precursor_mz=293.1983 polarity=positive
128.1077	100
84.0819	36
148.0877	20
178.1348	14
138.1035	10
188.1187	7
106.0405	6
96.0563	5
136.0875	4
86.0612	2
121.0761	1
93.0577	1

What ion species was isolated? [M+H]+. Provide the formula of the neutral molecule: C15H24N4O2. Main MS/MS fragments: 188.1187 C11H14N3+, 178.1348 C10H16N3+, 148.0877 C8H10N3+, 138.1035 C7H12N3+, 128.1077 C7H14NO+, 106.0405 C5H4N3+, 96.0563 C4H6N3+, 84.0819 C5H10N+. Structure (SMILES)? CC(C)(C(=O)Nc1cc2n(n1)CCCC2)N1CCOCC1. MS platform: Bruker timsTOF Pro 2. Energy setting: 60 eV. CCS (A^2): 171.3.
